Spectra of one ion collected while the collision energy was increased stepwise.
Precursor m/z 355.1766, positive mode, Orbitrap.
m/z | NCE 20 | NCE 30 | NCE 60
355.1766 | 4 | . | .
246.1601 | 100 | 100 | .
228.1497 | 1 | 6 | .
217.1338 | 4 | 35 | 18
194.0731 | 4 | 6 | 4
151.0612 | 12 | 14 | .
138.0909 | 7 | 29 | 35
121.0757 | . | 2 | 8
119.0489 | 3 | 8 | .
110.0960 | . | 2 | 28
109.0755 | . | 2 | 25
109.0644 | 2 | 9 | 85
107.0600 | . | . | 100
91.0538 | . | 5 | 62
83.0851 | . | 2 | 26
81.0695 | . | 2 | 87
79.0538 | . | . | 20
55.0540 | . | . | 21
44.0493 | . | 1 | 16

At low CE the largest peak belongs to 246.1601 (C14H20N3O+); by high CE, 107.0600 (C6H7N2+) is largest.
What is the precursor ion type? [M+H]+
Determine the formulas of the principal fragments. 246.1601 C14H20N3O+; 217.1338 C13H17N2O+; 138.0909 C8H12NO+; 110.0960 C7H12N+; 109.0755 C6H9N2+; 109.0644 C7H9O+; 107.0600 C6H7N2+; 91.0538 C7H7+
Composition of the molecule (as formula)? C19H22N4O3
Structure, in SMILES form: C1CC2(CCN1)CC2C(=O)Nc1ccc(NC(=O)c2cnoc2C)cc1
